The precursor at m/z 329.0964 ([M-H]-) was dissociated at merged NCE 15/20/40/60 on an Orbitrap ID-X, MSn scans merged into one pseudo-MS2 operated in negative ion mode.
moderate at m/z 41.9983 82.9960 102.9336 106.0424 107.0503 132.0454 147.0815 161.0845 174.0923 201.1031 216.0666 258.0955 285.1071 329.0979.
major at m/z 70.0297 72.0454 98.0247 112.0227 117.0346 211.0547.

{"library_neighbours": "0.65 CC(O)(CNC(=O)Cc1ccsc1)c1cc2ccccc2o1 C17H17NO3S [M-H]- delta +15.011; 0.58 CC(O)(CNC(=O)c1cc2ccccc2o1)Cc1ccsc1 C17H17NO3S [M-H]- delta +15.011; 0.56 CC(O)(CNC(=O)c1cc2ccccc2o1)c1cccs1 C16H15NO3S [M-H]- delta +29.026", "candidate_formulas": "C17H18N2O3S (-0.4 ppm), C15H20FO5P (+1.3 ppm), C25H14O (-2.4 ppm); 37 CHNOPSFCl formulas within 5 ppm", "formula": "C17H18N2O3S", "groups": "alcohol, urea, benzene ring, furan, thiophene", "smiles": "CC(O)(CNC(=O)NCc1cccs1)c1cc2ccccc2o1"}
